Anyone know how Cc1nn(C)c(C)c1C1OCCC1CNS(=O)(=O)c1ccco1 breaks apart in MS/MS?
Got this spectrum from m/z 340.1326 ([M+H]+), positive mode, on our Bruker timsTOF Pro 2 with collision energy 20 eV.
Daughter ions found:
71.0499, 5.9 C4H7O+
83.0498, 4.9 C5H7O+
96.0449, 12.7 C5H6NO+
111.0921, 33.4 C6H11N2+
130.9803, 7.5 C4H3O3S+
160.0067, 56.4 C5H6NO3S+
166.0868, 27.0
181.1342, 6.0 C10H17N2O+
230.0487, 5.7 C9H12NO4S+
340.1333, 100.0 C15H22N3O4S+
